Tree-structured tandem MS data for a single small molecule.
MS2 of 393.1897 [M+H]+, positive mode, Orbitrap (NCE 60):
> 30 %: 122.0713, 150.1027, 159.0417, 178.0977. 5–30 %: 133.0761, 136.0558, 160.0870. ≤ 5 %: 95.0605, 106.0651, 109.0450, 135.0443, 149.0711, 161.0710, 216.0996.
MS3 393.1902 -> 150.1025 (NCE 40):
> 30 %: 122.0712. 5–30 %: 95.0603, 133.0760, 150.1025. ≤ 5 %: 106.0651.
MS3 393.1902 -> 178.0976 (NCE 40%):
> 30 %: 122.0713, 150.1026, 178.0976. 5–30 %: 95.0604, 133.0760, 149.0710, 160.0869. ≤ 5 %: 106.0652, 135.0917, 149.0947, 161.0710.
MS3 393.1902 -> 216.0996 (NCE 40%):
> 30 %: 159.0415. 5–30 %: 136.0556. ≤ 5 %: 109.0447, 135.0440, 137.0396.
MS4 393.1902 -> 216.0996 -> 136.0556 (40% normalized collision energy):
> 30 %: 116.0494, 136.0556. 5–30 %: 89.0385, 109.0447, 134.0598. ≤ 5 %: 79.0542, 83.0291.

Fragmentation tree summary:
C20H24F3N4O+ -(C12H12F3NO)-> C8H12N3+
C20H24F3N4O+ -(C11H12F3N)-> C9H12N3O+
C20H24F3N4O+ -(C9H11N3O)-> C11H13F3N+
{"formula": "C20H23F3N4O", "smiles": "c1nn2c(c1C(=O)N(Cc1ccccc1C(F)(F)F)C1CC1)C(CN)CCC2"}
